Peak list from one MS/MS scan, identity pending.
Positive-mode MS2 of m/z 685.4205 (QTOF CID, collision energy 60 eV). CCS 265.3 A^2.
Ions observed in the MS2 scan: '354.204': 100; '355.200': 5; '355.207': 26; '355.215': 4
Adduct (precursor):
[2M+Na]+
Which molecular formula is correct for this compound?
C20H29NO3
Which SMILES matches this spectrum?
CCOc1ccc(C2(CNC(=O)C3CCCC3)CCOCC2)cc1
